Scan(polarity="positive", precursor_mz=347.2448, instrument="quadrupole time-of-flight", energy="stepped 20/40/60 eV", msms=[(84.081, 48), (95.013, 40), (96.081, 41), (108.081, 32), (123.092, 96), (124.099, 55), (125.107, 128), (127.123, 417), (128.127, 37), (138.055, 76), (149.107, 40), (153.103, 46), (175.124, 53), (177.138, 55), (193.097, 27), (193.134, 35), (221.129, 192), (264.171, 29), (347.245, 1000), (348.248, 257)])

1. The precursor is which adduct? [M+H]+
2. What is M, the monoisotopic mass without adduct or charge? 346.2369
3. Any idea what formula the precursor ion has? C19H31N4O2+
4. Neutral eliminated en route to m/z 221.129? C7H14N2
5. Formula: C19H30N4O2
6. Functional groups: amide, tertiary amine, piperazine, pyrrolidine
7. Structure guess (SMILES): O=C(C1CC1C(=O)N1CCN2CCCC2C1)N1CCN2CCCC2C1
